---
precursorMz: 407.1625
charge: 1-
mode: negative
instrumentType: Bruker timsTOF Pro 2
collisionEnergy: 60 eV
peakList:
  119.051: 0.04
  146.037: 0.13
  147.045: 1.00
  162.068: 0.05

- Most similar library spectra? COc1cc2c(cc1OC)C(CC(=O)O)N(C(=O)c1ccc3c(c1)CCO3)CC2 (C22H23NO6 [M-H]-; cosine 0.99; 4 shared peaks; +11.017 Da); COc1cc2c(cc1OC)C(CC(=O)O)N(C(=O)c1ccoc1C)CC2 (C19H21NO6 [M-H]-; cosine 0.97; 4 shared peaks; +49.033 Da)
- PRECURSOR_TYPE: [M-H]-
- Monoisotopic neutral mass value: 408.1685
- Top-ranked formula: C23H24N2O5
- Rings/DBs: 13
- Structural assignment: COc1cc2c(cc1OC)C(CC(=O)O)N(C(=O)c1cccc3c1ccn3C)CC2
